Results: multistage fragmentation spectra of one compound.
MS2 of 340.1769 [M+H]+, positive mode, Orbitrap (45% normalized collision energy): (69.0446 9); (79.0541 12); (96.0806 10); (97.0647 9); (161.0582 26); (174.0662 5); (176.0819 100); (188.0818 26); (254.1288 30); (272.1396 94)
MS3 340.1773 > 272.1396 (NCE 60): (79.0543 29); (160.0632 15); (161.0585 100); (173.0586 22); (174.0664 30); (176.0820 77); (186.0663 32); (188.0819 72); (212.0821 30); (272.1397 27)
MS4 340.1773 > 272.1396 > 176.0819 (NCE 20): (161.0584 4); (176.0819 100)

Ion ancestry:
C18H22N5O2+ -(C3H4N2)-> C15H18N3O2+ -(C6H8O)-> C9H10N3O+
What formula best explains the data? C18H21N5O2. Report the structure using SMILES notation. COc1cccc2c(NC3CC(Cn4ccnc4)CC3O)ncnc12.
